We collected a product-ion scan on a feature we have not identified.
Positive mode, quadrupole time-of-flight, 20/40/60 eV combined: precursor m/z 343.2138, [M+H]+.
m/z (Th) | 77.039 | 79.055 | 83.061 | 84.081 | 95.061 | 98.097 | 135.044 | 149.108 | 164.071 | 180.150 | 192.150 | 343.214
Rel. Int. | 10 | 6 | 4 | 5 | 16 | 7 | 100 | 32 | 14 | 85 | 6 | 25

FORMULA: C19H26N4O2
SMILES: CN1CCCC(CNCc2cccc3c2OCO3)C1c1ccnn1C
